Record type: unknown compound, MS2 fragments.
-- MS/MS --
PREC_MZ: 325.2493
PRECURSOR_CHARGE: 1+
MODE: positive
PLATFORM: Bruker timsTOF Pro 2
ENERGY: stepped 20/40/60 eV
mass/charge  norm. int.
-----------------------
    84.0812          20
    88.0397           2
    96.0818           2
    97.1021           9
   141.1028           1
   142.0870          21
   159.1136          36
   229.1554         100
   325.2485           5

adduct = [M+H]+
formula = C18H32N2O3
smiles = CC(C)C(=O)NC1CCN(C(=O)COC2CCCCC2C)CC1
